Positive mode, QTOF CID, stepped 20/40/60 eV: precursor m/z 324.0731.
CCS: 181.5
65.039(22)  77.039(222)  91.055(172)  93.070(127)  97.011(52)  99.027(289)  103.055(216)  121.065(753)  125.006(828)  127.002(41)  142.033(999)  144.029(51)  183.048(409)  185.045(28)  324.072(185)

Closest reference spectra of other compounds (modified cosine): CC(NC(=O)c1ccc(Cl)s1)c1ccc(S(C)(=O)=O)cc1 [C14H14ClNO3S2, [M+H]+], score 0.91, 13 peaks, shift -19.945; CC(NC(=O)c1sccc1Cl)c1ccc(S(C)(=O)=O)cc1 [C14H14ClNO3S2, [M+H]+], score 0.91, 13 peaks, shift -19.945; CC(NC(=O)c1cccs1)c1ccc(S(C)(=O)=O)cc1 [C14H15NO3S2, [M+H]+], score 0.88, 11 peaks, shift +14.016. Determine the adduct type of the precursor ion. [M+H]+. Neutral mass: 323.0650. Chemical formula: C15H17NO3S2. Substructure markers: 91.055 = benzyl/tropylium, 77.039 = phenyl. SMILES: Cc1ccc(C(=O)NC(C)c2ccc(S(C)(=O)=O)cc2)s1.
